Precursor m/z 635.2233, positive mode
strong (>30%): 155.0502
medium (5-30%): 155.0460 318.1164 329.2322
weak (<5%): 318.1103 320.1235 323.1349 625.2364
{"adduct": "[2M+H]+", "neutral_mass": "317.1086", "formula": "C17H19NO3S", "smiles": "CC1C(C)S(=O)(=O)CCN1C(=O)c1ccc2ccccc2c1", "name": "2,3-dimethyl-4-(naphthalene-2-carbonyl)-1lambda6-thiomorpholine-1,1-dione", "instrument": "Bruker timsTOF Pro 2", "collision_energy": "40 eV", "ccs": "243.6"}
